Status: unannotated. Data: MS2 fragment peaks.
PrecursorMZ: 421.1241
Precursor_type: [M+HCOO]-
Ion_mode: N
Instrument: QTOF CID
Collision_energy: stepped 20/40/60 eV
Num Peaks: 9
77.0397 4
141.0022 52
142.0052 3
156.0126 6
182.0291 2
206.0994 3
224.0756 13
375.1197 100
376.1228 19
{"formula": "C19H21FN2O3S", "smiles": "O=C(NCc1cccc(F)c1)C1CCCN(S(=O)(=O)c2ccccc2)C1", "name": "1-(benzenesulfonyl)-N-[(3-fluorophenyl)methyl]piperidine-3-carboxamide"}
